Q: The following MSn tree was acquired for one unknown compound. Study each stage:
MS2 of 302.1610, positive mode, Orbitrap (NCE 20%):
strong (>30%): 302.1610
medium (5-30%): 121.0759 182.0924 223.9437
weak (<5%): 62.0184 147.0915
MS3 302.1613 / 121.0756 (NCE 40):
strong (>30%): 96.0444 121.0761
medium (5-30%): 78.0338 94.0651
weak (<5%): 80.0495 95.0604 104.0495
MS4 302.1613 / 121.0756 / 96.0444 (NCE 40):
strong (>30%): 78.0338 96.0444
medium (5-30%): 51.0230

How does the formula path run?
C15H20N5O2+, minus C8H11N3O2 gives C7H9N2+
Precursor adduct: [M+H]+
Chemical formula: C15H19N5O2
Canonical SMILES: COCc1cc(=O)nc(N2CCN(c3ccccn3)CC2)[nH]1
